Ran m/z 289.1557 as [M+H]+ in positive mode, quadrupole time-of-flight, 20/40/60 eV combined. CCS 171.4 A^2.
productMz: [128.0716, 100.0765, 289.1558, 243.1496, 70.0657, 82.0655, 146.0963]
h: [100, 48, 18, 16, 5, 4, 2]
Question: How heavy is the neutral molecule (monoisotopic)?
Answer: 288.1474
Question: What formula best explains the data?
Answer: C16H20N2O3
Question: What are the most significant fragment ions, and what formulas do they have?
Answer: 243.1496 C15H19N2O+, 128.0716 C6H10NO2+, 100.0765 C5H10NO+, 82.0655 C5H8N+, 70.0657 C4H8N+
Question: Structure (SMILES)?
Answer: CC1Cc2ccccc2N1C(=O)CN1CCCC1C(=O)O
